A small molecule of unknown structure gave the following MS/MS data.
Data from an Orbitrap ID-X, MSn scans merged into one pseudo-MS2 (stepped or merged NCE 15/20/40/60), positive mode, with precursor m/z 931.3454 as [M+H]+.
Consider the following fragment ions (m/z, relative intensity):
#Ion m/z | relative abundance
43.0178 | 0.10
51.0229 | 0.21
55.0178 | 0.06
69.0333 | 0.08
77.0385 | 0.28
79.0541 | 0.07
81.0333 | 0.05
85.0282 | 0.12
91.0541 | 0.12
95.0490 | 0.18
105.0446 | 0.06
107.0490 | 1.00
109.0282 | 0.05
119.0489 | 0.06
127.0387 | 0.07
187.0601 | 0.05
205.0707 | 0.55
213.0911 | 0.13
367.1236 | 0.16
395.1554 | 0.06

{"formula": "C42H58O23", "class": "Organic oxygen compounds / Organooxygen compounds", "smiles": "c1cc(OC2OC(CO)C(O)C(O)C2O)ccc1COC(=O)C(CC(=O)OCc1ccc(OC2OC(CO)C(O)C(O)C2O)cc1)(CC(C)C)OC1OC(COC(C)=O)C(O)C(O)C1O", "name": "Gymnoside III"}
